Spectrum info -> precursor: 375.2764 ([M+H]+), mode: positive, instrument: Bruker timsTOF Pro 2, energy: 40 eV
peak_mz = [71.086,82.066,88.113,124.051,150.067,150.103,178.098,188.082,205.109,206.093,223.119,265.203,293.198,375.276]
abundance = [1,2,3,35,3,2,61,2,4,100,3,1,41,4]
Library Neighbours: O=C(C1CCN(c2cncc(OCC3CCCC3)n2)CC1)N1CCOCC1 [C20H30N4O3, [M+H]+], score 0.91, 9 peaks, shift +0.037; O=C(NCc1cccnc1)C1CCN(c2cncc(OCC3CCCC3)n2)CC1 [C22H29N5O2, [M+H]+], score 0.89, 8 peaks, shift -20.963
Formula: C21H34N4O2
Fragments: 293.198 C15H25N4O2+, 206.093 C10H12N3O2+, 178.098 C9H12N3O+
Smiles: CC(C)C(C)NC(=O)C1CCN(c2cncc(OCC3CCCC3)n2)CC1
